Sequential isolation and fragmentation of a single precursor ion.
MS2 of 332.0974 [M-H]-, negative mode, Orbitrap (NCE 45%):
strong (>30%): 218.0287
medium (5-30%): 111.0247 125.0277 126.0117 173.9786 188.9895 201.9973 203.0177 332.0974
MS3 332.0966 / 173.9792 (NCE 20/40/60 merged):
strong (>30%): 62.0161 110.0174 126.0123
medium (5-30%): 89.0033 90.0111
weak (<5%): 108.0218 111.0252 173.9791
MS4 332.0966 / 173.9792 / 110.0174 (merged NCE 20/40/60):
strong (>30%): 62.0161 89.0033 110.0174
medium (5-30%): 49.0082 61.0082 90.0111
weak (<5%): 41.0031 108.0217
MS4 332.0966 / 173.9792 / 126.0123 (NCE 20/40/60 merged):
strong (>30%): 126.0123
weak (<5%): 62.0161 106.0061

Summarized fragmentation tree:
C14H19FNO5S-, minus C8H16NO2 gives C6H3FO3S-, minus O2S gives C6H3FO-
C14H19FNO5S-, minus C8H16NO2 gives C6H3FO3S-, minus OS gives C6H3FO2-
1. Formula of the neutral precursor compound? C14H20FNO5S
2. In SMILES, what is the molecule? CCOc1ccc(S(=O)(=O)NCC2(O)CCOCC2)cc1F
